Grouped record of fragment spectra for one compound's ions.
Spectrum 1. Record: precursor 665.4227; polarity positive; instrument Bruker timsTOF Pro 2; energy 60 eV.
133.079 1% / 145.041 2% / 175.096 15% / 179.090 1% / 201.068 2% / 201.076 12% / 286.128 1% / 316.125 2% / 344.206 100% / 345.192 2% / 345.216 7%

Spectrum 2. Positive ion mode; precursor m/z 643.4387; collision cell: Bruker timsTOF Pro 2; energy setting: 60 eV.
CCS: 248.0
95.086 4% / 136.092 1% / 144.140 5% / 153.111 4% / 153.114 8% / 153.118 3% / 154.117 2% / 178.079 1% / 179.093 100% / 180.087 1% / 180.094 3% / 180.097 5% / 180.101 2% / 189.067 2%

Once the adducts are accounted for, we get 321.2167 from 665.4227 as [2M+Na]+; 321.2157 from 643.4387 as [2M+H]+.
- Formula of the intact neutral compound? C16H27N5O2
- Top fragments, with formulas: from the [2M+Na]+ precursor, 344.206 C16H27N5NaO2+, 201.076 C10H9N4O+
- Propose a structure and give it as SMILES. COCCC1(CNC(=O)NCCc2nnc3n2CCC3)CCC1
